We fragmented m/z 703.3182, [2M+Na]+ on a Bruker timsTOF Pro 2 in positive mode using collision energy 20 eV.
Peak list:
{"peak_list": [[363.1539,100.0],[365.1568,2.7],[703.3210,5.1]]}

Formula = C17H20N6O2
